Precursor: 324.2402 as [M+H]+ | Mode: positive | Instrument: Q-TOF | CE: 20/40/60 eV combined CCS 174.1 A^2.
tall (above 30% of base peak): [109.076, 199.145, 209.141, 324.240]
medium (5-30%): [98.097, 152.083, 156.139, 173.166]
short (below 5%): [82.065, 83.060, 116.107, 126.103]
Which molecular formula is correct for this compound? C16H29N5O2
SMILES: C(CNC(=O)NCC(C)N1CC(C)OC(C)C1)c1cnn(C)c1
Compound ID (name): 1-[2-(2,6-dimethylmorpholin-4-yl)propyl]-3-[2-(1-methyl-1H-pyrazol-4-yl)ethyl]urea
